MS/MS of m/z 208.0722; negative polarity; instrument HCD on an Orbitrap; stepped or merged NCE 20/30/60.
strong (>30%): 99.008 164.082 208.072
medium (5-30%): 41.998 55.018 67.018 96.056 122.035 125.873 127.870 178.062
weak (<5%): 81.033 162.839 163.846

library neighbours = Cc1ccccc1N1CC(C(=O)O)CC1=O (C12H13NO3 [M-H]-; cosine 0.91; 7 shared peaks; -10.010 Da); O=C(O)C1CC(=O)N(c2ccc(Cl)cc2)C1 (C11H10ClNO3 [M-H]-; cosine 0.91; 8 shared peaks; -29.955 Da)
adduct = [M-H]-
neutral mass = 209.0800
formula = C9H11N3O3
smiles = Cn1ccc(N2CC(C(=O)O)CC2=O)n1
